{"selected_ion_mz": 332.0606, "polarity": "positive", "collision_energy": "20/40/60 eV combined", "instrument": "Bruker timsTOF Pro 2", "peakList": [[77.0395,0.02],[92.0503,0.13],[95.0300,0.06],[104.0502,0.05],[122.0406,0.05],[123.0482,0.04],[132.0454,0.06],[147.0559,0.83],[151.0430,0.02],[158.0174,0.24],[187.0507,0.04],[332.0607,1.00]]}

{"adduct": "[M+H]+", "formula": "C16H11ClFN3O2", "precursor_ion": "C16H12ClFN3O2+", "smiles": "O=C(Cn1ncc(=O)c2ccccc21)Nc1cc(F)ccc1Cl", "name": "N-(2-chloro-5-fluorophenyl)-2-(4-oxo-1,4-dihydrocinnolin-1-yl)acetamide"}
